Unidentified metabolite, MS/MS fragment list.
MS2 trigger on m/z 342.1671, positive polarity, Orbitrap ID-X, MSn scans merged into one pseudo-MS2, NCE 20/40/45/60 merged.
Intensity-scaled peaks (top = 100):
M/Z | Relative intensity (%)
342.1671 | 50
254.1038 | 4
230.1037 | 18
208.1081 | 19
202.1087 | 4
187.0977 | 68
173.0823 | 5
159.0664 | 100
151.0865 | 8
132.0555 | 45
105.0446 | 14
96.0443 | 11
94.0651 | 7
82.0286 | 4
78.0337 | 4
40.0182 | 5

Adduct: [M+H]+
Neutral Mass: 341.1600
Precursor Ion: C16H20N7O2+
Fragments: 208.1081 C10H14N3O2+; 187.0977 C10H11N4+; 173.0823 C9H9N4+; 159.0664 C8H7N4+; 132.0555 C7H6N3+
Formula: C16H19N7O2
Rdbe: 11
Groups: pyrrolidine, pyrimidine
Smiles: Cn1c(N2CCC(Nc3ncnn4cccc34)C2)cc(=O)n(C)c1=O
